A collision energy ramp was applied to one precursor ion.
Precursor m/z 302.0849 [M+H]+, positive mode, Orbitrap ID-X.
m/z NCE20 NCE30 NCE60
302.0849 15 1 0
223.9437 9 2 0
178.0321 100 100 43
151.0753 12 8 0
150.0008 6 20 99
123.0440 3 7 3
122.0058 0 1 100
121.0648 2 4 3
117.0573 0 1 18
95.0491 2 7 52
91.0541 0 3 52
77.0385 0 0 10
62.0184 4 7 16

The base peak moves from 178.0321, C9H8NOS+, at the lowest energy to 122.0058, C6H4NS+, at the highest.
1. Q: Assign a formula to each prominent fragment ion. 178.0321 C9H8NOS+, 151.0753 C9H11O2+, 150.0008 C7H4NOS+, 122.0058 C6H4NS+, 95.0491 C6H7O+, 91.0541 C7H7+, 77.0385 C6H5+, 62.0184 C2H6S+
2. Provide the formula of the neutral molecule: C16H15NO3S
3. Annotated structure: COc1ccccc1OCCSc1nc2ccccc2o1
4. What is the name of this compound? 2-(2-benzoxazol-2-ylthioethoxy)-1-methoxybenzene
